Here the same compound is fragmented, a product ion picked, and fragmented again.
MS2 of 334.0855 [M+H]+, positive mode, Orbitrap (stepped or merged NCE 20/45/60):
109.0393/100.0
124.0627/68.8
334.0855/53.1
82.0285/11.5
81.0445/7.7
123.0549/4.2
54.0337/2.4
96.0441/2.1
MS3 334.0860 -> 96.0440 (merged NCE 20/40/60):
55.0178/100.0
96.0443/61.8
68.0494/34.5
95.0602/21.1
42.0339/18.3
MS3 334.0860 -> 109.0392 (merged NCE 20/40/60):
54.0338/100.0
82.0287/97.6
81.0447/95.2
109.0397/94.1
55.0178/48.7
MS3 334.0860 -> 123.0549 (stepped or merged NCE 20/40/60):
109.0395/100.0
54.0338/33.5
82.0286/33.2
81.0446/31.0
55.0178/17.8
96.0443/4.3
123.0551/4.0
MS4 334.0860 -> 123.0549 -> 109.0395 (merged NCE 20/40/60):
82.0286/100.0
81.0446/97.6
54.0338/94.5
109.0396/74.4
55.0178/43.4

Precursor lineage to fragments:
C15H16N3O4S+ -(C10H10N2O3S)-> C5H6NO+
C15H16N3O4S+ -(C10H11NO3S)-> C5H5N2O+
C15H16N3O4S+ -(C9H9NO3S)-> C6H7N2O+ -(CH2)-> C5H5N2O+
Q: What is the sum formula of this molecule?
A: C15H15N3O4S
Q: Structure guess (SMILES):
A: COc1ccc(NS(=O)(=O)c2ccc3c(c2)CC(=O)N3C)cn1
